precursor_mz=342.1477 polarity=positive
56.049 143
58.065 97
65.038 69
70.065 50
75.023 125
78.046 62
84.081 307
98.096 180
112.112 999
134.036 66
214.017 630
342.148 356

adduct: [M+H]+
formula: C15H23N3O4S
fragments: 214.017 C8H8NO4S+, 112.112 C7H14N+, 98.096 C6H12N+, 84.081 C5H10N+, 56.049 C3H6N+
diagnostic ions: 70.065 = pyrrolinium (proline/pyrrolidine immonium)
class: Benzenoids > Benzene and substituted derivatives > Benzenesulfonamides
smiles: CCN1CCCC1CNC(=O)c1cc(S(N)(=O)=O)ccc1OC
name: Levosulpiride
instrument: Orbitrap ID-X, MSn scans merged into one pseudo-MS2
collision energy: stepped or merged NCE 20/40/45/60
